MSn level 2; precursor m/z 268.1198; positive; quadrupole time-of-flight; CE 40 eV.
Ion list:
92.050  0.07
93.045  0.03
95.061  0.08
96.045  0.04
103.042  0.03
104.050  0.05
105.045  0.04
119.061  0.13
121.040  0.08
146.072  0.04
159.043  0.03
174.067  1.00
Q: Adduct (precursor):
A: [M+H]+
Q: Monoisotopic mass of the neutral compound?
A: 267.1120
Q: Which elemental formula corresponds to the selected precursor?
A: C14H14N5O+
Q: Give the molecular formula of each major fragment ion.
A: 174.067 C9H8N3O+; 146.072 C8H8N3+; 121.040 C6H5N2O+; 105.045 C6H5N2+; 95.061 C5H7N2+; 93.045 C5H5N2+
Q: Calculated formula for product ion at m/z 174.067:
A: C9H8N3O+
Q: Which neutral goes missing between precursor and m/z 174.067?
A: C5H6N2
Q: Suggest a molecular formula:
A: C14H13N5O
Q: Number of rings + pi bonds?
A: 11
Q: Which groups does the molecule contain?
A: amide, pyridine, pyrazole
Q: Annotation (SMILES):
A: Cn1ncc(C(=O)Nc2cccnc2)c1-n1cccc1
